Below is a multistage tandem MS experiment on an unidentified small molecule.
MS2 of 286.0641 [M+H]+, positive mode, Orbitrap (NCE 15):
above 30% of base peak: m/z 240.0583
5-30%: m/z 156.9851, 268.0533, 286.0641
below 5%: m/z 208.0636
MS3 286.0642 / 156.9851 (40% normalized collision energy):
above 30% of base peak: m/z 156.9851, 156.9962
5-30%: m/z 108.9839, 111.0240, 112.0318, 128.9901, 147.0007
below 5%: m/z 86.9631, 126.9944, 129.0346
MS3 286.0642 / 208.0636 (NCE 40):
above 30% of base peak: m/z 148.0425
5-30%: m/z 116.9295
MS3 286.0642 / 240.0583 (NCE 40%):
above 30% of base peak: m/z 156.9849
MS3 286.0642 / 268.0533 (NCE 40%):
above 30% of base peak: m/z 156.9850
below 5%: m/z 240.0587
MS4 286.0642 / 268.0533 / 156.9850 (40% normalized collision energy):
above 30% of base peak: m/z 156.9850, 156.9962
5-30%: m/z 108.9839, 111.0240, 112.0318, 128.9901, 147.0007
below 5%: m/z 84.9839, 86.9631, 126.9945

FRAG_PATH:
C13H14ClFNO3+, minus C6H11NO2 gives C7H3ClFO+
C13H14ClFNO3+, minus CH2O2 gives C12H12ClFNO+
C13H14ClFNO3+, minus H2O gives C13H12ClFNO2+, minus C6H9NO gives C7H3ClFO+
Molecular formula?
C13H13ClFNO3
Inferred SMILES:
OC(=O)C1(NC(=O)c2cc(Cl)ccc2F)CCCC1
